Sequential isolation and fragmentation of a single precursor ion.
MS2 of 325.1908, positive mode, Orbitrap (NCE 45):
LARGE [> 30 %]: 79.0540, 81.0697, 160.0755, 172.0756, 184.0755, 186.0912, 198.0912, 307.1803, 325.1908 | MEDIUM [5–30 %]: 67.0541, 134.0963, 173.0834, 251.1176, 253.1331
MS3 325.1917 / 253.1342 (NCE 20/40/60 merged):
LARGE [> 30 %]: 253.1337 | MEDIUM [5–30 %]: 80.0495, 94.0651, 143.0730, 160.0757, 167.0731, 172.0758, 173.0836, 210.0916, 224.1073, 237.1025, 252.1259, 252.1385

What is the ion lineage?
C20H25N2O2+, minus C4H8O gives C16H17N2O+
{"adduct": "[M+H]+", "formula": "C20H24N2O2", "smiles": "C1CC2CC(C(O)c3ccnc4ccc(OC)cc34)N1CC2C=C"}
